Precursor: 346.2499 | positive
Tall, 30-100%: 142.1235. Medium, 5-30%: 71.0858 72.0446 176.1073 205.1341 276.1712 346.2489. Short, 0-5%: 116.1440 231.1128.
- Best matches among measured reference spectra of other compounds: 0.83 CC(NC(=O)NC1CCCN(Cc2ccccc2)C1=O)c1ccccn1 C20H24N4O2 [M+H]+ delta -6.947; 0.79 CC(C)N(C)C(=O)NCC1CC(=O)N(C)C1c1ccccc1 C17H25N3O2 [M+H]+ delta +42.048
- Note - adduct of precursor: [M+H]+
- Enter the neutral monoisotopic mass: 345.2416
- Candidate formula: C20H31N3O2
- Parent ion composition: C20H32N3O2+
- Top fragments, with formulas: 276.1712 C15H22N3O2+; 205.1341 C12H17N2O+; 176.1073 C11H14NO+; 142.1235 C8H16NO+; 72.0446 C3H6NO+; 71.0858 C5H11+
- In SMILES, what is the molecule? CCC(CC)N(CC)C(=O)NCC1CC(=O)N(C)C1c1ccccc1
- Instrument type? Bruker timsTOF Pro 2
- Energy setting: 20 eV
- Collision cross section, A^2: 186.7
